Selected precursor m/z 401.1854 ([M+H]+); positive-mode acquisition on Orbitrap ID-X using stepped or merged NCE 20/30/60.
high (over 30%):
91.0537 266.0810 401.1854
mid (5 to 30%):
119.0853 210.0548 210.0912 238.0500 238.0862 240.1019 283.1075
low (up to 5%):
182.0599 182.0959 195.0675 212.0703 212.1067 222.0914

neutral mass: 400.1787
precursor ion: C25H25N2O3+
fragments: 266.0810 C16H12NO3+; 238.0862 C15H12NO2+; 210.0912 C14H12NO+; 210.0548 C13H8NO2+; 91.0537 C7H7+
diagnostic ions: 91.0537 = benzyl/tropylium
formula: C25H24N2O3
rdbe: 15
groups: amide, lactam, benzene ring
smiles: CCN1C(=O)c2ccccc2Oc2ccc(C(=O)NCC(C)c3ccccc3)cc21
name: 10-ETHYL-11-OXO-N-(2-PHENYLPROPYL)-10,11-DIHYDRODIBENZO[B,F][1,4]OXAZEPINE-8-CARBOXAMIDE
